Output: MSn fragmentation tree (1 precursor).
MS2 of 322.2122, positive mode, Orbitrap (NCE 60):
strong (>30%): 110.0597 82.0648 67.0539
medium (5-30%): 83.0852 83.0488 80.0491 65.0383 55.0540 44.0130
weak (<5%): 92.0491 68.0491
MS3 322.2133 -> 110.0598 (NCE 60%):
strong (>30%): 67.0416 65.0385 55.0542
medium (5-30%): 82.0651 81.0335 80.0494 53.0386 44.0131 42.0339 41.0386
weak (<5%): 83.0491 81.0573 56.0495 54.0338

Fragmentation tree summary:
C17H28N3O3+ -(C11H20N2O2)-> C6H8NO+
{"adduct": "[M+H]+", "formula": "C17H27N3O3", "smiles": "O=C(NCC(c1ccco1)N1CCOCC1)NC1CCCCC1"}
